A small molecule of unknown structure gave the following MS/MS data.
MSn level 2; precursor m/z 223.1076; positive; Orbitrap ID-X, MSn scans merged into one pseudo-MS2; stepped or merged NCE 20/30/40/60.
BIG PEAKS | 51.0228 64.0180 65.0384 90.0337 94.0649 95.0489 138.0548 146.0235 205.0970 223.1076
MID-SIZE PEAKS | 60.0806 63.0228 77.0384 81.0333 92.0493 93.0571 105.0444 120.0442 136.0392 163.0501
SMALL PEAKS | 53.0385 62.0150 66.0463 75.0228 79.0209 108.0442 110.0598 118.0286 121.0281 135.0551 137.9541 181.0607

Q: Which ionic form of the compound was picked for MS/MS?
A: [M+H]+
Q: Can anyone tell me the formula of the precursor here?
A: C11H15N2O3+
Q: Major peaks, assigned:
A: 146.0235 C8H4NO2+; 138.0548 C7H8NO2+; 95.0489 C6H7O+; 94.0649 C6H8N+; 90.0337 C6H4N+
Q: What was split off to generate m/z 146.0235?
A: C3H11NO
Q: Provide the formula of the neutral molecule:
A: C11H14N2O3
Q: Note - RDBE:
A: 6
Q: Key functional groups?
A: carboxylic acid, urea, benzene ring
Q: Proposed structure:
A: CC(C)NC(=O)Nc1cccc(C(=O)O)c1
